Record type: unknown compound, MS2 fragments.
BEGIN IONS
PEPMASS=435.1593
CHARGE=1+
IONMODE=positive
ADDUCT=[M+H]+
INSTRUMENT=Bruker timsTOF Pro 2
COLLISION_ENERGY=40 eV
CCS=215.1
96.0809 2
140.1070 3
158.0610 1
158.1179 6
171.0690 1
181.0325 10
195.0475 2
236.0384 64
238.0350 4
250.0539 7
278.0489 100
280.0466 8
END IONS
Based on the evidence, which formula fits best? C21H26N2O6S. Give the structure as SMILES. CS(=O)(=O)c1ccc(-c2cnc(CCC(=O)N3CCCC(CCC(=O)O)C3)o2)cc1. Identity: 3-(1-{3-[5-(4-methanesulfonylphenyl)-1,3-oxazol-2-yl]propanoyl}piperidin-3-yl)propanoic acid.
